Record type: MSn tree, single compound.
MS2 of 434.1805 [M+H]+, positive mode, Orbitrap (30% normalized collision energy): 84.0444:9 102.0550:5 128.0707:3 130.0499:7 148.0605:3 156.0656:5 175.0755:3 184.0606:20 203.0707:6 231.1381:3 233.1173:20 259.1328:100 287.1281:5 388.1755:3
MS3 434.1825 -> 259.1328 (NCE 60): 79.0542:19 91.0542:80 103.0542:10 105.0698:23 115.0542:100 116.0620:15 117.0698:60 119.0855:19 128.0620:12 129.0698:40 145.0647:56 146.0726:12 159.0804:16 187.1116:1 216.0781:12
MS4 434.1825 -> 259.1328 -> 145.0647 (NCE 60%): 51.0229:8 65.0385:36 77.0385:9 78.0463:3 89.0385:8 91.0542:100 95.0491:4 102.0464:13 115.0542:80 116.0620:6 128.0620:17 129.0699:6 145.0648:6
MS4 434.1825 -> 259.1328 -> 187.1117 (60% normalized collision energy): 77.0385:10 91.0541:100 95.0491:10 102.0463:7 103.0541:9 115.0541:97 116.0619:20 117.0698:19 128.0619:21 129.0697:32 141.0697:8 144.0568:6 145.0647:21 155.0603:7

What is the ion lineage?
C22H28NO8+ -(C6H9NO5)-> C16H19O3+ -(C6H10O2)-> C10H9O+
C22H28NO8+ -(C6H9NO5)-> C16H19O3+ -(C3H4O2)-> C13H15O+
Formula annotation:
C22H27NO8
Name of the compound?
EiM07-16994
Top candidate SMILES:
CCCCc1cc(=O)oc2c(C)c(OC(C)C(=O)NC(CCC(=O)O)C(=O)O)ccc12
